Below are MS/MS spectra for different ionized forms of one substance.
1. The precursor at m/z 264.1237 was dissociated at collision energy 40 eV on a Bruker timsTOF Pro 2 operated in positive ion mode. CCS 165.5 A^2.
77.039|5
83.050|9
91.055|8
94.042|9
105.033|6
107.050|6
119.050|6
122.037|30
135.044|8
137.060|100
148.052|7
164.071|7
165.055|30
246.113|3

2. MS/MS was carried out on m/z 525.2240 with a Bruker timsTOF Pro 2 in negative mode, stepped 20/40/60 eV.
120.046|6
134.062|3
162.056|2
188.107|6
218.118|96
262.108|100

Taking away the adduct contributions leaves 263.1164 from 264.1237 as [M+H]+; 263.1156 from 525.2240 as [2M-H]-.
FORMULA: C14H17NO4
FRAGMENTS: from the [2M-H]- precursor, 262.108 C14H16NO4-, 218.118 C13H16NO2-, 188.107 C12H14NO-, 120.046 C7H6NO-
NAME: 2-methoxy-4-{[(2-methylcyclopropyl)formamido]methyl}benzoic acid
SMILES: COc1cc(CNC(=O)C2CC2C)ccc1C(=O)O
